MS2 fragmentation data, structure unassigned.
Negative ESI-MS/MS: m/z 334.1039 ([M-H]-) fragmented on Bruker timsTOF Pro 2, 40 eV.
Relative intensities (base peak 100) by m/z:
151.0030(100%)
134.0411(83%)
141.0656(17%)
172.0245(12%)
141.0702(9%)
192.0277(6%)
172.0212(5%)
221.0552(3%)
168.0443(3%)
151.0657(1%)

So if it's [M-H]-, the molecule itself is 334.1039 + 1.0073 = 335.1112 Da.
Mass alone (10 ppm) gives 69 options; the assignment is C16H18FN3O2S, error +2.4 ppm, RDBE 9.
MS2 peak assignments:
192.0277 C10H7FNS-, loss of C6H10N2O2
141.0656 C6H9N2O2-, loss of C10H8FNS
Result: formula C16H18FN3O2S, SMILES CC(C)NC(=O)CNC(=O)c1csc(Cc2ccccc2F)n1
